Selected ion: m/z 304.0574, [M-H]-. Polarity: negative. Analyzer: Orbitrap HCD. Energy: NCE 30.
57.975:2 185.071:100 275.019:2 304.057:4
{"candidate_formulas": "C11H13F2N3O3S (+0.4 ppm), C14H15N3OS2 (-3.2 ppm), C7H17Cl2N5O4 (-3.5 ppm); 28 CHNOPSFCl formulas within 5 ppm", "formula": "C14H15N3OS2", "precursor_ion": "C14H14N3OS2-", "groups": "amide; thioether; benzene ring", "smiles": "CCSc1nnc(NC(=O)C2CC2c2ccccc2)s1"}
